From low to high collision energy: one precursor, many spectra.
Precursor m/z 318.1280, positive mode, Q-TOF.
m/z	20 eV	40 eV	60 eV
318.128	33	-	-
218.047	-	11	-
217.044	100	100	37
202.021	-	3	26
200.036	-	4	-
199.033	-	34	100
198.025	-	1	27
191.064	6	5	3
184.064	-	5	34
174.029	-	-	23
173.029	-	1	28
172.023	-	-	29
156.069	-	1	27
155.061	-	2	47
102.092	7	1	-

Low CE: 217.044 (C11H9N2OS+) most intense. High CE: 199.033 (C11H7N2S+) most intense.
Adduct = [M+H]+
Fragments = 217.044 C11H9N2OS+, 202.021 C10H6N2OS+, 199.033 C11H7N2S+, 198.025 C11H6N2S+, 184.064 C11H8N2O+, 173.029 C10H7NS+, 172.023 C10H6NS+
Formula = C16H19N3O2S
Smiles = Cc1cc(-c2ncccc2NC(=O)N(CCO)C2CC2)cs1
